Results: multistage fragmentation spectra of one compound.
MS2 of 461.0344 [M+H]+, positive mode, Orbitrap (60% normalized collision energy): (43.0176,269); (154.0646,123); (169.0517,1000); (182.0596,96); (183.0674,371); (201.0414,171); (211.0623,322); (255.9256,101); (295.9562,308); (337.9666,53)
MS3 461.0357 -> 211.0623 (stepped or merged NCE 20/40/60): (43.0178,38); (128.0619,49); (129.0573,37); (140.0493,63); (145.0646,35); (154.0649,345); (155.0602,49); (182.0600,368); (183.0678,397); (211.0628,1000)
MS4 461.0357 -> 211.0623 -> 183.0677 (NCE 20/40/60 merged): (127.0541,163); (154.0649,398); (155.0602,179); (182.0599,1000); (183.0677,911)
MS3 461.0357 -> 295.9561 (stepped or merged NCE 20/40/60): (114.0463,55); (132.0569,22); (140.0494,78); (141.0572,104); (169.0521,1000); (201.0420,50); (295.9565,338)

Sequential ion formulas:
C20H18IN2O3+ -(C7H9INO)-> C13H9NO2+ -(CO)-> C12H9NO+
C20H18IN2O3+ -(C9H11NO2)-> C11H7INO+
{"formula": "C20H17IN2O3", "smiles": "COc1ccc(N2C(=O)c3cc(I)ccc3NC2c2ccc(C)o2)cc1"}
